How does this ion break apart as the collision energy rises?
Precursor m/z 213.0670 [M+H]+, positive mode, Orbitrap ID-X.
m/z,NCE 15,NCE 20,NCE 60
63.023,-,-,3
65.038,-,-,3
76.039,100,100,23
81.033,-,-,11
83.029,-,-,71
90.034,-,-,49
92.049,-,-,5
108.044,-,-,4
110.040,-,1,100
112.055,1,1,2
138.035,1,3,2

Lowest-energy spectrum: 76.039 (C2H6NO2+) on top. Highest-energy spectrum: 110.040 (C6H5FN+) on top.
fragments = 110.040 C6H5FN+, 90.034 C6H4N+, 76.039 C2H6NO2+
formula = C9H9FN2O3
smiles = c1(F)ccccc1NC(=O)NCC(=O)O
